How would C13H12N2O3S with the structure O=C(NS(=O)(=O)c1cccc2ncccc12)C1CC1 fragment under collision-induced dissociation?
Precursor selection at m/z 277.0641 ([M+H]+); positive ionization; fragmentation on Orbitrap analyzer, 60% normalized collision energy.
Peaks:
**+++ > 30 %** 129.0569 [C9H7N+], 209.0380 [C9H9N2O2S+]
**++ 5–30 %** 146.0598, 105.0570, 145.0520
**+ ≤ 5 %** 161.0470, 117.0570, 132.0442, 69.0331 [C4H5O+]
